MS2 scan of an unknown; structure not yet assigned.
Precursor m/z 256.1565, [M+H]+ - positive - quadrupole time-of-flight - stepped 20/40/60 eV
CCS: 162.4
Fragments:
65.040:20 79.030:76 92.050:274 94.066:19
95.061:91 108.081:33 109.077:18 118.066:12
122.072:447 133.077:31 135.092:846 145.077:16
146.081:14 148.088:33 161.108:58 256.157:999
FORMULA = C14H17N5
SMILES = c1c(C)ccnc1N1CCN(c2cnccn2)CC1
